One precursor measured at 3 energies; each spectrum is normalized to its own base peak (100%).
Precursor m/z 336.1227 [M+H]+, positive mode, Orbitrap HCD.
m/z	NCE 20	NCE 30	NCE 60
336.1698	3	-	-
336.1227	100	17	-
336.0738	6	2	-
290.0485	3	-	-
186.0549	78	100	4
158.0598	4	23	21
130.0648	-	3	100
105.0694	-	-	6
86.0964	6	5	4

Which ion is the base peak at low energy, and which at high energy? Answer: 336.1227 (C20H18NO4+) and 130.0648 (C9H8N+), respectively.
What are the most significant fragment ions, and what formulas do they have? 186.0549 C11H8NO2+; 158.0598 C10H8NO+; 130.0648 C9H8N+. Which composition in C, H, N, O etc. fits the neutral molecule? C20H17NO4. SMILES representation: Cc1ccc(C(=O)COC(=O)c2cc(=O)[nH]c3ccc(C)cc23)cc1. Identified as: 2-(4-methylphenyl)-2-oxoethyl 2-hydroxy-6-methyl-4-quinolinecarboxylate.
